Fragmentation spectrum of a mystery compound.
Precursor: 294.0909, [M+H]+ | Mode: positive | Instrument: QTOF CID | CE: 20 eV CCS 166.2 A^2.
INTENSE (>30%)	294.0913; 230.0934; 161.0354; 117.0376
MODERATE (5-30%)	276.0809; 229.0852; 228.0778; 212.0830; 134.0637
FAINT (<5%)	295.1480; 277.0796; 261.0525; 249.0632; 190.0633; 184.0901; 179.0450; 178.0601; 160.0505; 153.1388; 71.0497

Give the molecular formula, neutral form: C13H15N3O3S. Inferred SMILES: CS(=O)C1(CNC(=O)c2cc(-c3ccco3)[nH]n2)CC1.
